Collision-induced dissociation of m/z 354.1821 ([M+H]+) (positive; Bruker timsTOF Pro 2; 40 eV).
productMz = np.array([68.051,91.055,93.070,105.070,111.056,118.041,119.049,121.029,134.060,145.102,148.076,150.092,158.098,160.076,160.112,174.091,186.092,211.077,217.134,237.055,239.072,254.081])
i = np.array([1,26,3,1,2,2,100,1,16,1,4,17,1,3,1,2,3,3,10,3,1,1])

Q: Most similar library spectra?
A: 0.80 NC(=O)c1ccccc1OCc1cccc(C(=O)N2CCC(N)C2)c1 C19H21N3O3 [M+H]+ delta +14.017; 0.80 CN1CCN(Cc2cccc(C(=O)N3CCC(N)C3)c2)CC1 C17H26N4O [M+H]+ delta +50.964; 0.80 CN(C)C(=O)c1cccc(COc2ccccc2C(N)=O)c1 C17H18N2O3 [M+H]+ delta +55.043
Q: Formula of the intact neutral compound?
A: C20H23N3O3
Q: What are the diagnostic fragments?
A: 91.055 = benzyl/tropylium
Q: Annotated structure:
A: CN(C(=O)c1cccc(COc2ccccc2C(N)=O)c1)C1CCNC1
